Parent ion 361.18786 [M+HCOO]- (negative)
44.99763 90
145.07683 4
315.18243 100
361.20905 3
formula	C17H24N4O2
smiles	n1c(C)n(CC(=O)NCCCN2CCOCC2)c2ccccc12
instrument	Orbitrap ID-X
collision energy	NCE 20
